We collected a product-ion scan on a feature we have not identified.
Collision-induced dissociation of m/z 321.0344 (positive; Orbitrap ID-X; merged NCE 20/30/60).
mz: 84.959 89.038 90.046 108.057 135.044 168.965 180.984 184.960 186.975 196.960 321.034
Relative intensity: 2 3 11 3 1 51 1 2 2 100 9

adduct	[M+H]+
formula	C13H13BrN4O
smiles	Cc1c(Br)cccc1C(=O)N1CC(n2nccn2)C1
